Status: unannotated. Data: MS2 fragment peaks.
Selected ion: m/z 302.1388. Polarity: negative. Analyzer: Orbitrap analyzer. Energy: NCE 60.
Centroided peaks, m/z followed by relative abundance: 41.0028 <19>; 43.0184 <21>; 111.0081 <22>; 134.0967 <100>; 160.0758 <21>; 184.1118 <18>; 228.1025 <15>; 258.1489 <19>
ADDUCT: [M-H]-
FORMULA: C17H21NO4
SMILES: CCc1cccc(C)c1NC(=O)C1C2CCC(O2)C1C(=O)O
